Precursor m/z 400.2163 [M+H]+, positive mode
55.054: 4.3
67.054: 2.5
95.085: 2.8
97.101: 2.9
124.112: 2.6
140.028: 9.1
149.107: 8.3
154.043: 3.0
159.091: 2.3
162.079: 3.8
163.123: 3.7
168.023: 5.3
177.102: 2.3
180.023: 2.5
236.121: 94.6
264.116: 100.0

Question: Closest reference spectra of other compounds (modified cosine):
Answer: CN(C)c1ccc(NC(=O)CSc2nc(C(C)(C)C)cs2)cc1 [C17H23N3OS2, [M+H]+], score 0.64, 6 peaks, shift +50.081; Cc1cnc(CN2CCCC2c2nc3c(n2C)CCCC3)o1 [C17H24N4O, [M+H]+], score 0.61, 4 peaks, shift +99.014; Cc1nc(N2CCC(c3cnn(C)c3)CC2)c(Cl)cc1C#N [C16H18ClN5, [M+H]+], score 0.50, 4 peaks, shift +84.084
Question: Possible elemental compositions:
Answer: C17H34FNO6S (-0.2 ppm), C21H29N5OS (-0.6 ppm), C22H30N3O2P (+3.7 ppm), C18H27F6N3 (-4.7 ppm); 32 CHNOPSFCl formulas within 5 ppm
Question: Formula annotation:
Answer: C21H29N5OS
Question: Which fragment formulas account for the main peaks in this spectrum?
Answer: 264.116 C13H18N3OS+; 236.121 C12H18N3S+; 168.023 C6H6N3OS+; 162.079 C9H10N2O+; 149.107 C9H13N2+; 140.028 C5H6N3S+; 55.054 C4H7+
Question: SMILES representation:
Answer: CCC1CCCCN1c1cc(SCC(=O)Nc2ccc(N(C)C)cc2)ncn1
Question: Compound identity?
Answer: N-[4-(DIMETHYLAMINO)PHENYL]-2-{[6-(2-ETHYLPIPERIDIN-1-YL)PYRIMIDIN-4-YL]SULFANYL}ACETAMIDE
Question: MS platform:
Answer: Orbitrap ID-X
Question: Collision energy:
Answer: NCE 60%
